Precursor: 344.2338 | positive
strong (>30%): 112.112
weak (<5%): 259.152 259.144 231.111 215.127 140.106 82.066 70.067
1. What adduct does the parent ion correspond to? [M+H]+
2. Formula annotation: C20H29N3O2
3. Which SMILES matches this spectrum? CC(C)N1CCCC(C(=O)N2CCC(C(N)=O)(c3ccccc3)C2)C1
4. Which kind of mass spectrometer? Bruker timsTOF Pro 2
5. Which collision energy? 40 eV
6. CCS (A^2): 194.4
